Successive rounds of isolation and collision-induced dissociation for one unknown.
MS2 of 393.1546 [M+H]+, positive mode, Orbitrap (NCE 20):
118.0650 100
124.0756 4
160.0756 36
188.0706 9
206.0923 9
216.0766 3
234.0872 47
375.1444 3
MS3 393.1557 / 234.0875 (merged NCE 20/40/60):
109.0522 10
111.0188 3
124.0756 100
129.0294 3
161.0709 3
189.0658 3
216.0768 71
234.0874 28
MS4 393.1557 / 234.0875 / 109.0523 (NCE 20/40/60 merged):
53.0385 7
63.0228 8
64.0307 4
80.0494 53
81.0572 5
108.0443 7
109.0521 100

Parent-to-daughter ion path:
C21H21N4O4+, minus C10H9NO gives C11H12N3O3+, minus C5H5N2O2 gives C6H7NO+
What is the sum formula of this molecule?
C21H20N4O4
Structure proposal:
n1oc(C2Cc3ccccc3N2C(C)=O)nc1CC(=O)Nc1ccccc1OC
